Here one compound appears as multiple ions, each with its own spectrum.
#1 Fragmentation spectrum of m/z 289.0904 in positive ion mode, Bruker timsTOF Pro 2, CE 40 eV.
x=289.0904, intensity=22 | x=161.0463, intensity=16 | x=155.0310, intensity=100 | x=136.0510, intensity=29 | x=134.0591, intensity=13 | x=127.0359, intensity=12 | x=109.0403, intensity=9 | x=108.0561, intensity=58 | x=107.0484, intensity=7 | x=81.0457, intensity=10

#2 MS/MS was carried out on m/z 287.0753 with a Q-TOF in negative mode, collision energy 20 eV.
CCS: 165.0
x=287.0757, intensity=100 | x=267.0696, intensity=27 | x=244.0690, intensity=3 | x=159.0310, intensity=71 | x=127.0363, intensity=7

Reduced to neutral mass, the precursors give 288.0831 from 289.0904 as [M+H]+, 288.0826 from 287.0753 as [M-H]-.
{"formula": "C14H10F2N4O", "fragments": "from the [M+H]+ precursor, 161.0463 C7H5N4O+; 155.0310 C8H5F2O+; 134.0591 C8H8NO+; 127.0359 C7H5F2+", "smiles": "Cc1cc(C(=O)Nc2ccc3nncn3c2)c(F)cc1F"}
